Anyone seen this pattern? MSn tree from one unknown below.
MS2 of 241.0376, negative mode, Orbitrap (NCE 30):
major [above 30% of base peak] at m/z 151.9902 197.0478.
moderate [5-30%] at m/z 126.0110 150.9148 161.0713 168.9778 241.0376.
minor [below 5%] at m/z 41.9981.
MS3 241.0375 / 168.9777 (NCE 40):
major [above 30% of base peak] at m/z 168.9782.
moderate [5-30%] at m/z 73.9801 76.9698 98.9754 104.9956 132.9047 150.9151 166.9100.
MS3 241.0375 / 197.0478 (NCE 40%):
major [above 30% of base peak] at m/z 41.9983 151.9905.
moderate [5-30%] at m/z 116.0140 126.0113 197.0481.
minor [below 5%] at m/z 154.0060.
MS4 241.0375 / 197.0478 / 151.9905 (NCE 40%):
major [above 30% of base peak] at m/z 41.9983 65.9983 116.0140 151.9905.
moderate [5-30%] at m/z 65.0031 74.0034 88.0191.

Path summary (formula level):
C10H10ClN2O3-, minus CO2 gives C9H10ClN2O-, minus C2H7N gives C7H3ClNO-
Q: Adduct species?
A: [M-H]-
Q: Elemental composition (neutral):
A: C10H11ClN2O3
Q: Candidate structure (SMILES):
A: CN(C)C(=O)Nc1ccc(C(=O)O)c(Cl)c1
